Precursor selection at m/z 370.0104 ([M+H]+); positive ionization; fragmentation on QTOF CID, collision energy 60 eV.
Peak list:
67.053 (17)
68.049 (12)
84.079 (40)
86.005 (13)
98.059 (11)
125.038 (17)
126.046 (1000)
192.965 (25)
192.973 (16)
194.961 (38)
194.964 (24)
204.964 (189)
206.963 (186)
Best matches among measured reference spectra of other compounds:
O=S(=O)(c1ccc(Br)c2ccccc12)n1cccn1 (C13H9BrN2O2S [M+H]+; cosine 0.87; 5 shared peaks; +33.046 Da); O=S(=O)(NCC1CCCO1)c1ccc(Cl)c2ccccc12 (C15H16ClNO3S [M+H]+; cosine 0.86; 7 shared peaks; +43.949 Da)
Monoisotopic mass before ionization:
369.0034
Which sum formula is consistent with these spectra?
C15H16BrNO3S
Can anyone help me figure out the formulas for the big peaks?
204.964 C10H6Br+, 126.046 C10H6+, 84.079 C5H10N+
Deduced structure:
O=S(=O)(NCC1CCCO1)c1ccc(Br)c2ccccc12
